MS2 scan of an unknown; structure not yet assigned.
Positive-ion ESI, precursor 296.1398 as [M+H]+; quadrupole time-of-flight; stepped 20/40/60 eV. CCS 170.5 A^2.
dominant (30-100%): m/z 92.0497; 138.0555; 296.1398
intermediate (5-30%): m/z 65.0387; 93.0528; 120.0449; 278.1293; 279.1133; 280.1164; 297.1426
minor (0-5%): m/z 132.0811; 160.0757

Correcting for [M+H]+, the parent compound comes out at 296.1398 - 1.0073 = 295.1325 Da.
Only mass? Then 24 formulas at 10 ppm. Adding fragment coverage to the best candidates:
C8H19FN7O2P +1.1 ppm, 82%
C17H17N3O2 +1.5 ppm, 91%
C14H18FN3O3 -2.4 ppm, 76%
C15H22NO3P -4.1 ppm, 76%
Most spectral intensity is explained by C17H17N3O2; it sits at +1.5 ppm with RDBE 11.
Consistent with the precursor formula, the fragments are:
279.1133 C17H15N2O2+, loss of ammonia (H3N)
278.1293 C17H16N3O+, loss of water (H2O)
132.0811 C9H10N+, loss of C8H8N2O2
120.0449 C7H6NO+, loss of C10H12N2O
92.0497 C6H6N+, loss of C11H12N2O2
Annotation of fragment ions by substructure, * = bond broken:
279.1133 *C(=O)c1cccc2c1CCCN2C(=O)c1cccc(C)n1
132.0811 *c1cccc2c1CCCN2*
120.0449 *C(=O)c1cccc(C)n1
92.0497 *c1cccc(C)n1
Compound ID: 1-(6-methylpyridine-2-carbonyl)-1,2,3,4-tetrahydroquinoline-5-carboxamide; molecular formula C17H17N3O2; SMILES c1(C(=O)N2CCCc3c(C(N)=O)cccc32)cccc(C)n1
